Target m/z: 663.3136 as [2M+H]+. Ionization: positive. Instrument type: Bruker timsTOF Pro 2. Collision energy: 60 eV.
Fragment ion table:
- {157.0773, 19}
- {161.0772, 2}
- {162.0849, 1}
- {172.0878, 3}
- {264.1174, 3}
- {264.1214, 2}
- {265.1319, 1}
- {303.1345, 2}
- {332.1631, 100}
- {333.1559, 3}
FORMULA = C18H17N7
FRAGMENTS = 332.1631 C18H18N7+; 172.0878 C10H10N3+; 157.0773 C10H9N2+
GROUPS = benzene ring; pyrazole
SMILES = c1cnn(-c2ccc(CNc3ccc4nnc(C5CC5)n4n3)cc2)c1
